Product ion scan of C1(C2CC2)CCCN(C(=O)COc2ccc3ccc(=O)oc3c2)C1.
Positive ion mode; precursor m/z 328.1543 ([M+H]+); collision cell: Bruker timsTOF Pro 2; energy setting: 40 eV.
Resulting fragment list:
96.081   100 [C6H10N+]
110.097   32 [C7H12N+]
124.112   27 [C8H14N+]
138.092   48 [C8H12NO+]
145.029   41 [C9H5O2+]
147.045   35 [C9H7O2+]
152.108   24 [C9H14NO+]
175.040   83 [C10H7O3+]
